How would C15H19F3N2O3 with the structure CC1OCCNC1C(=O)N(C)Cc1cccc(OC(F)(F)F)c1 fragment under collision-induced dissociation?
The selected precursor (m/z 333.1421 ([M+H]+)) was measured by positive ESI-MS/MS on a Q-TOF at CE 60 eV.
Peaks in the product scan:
| m/z | Intensität | Zuordnung |
| ----- | ----- | ----- |
| 67.042 | 2 | C4H5N+ |
| 68.996 | 2 | CF3+ |
| 70.066 | 3 | C4H8N+ |
| 72.082 | 13 | C4H10N+ |
| 80.050 | 10 | C5H6N+ |
| 82.066 | 36 | C5H8N+ |
| 83.030 | 7 |  |
| 100.076 | 100 | C5H10NO+ |
| 109.045 | 32 |  |
| 175.037 | 54 | C8H6F3O+ |
Ion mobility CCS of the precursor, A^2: 166.2
